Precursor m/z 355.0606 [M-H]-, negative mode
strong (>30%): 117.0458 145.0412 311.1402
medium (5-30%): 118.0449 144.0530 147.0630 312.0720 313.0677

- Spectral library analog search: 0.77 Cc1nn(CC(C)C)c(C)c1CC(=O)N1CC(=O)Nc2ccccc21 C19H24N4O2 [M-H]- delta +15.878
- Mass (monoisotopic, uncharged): 356.0676
- Neutral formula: C17H13ClN4O3
- Precursor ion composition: C17H12ClN4O3-
- Predicted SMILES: CNC(=O)c1cc(NC(=O)c2cnc3ccccn3c2=O)ccc1Cl
- Instrument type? Bruker timsTOF Pro 2
- CE: stepped 20/40/60 eV
- CCS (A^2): 189.7
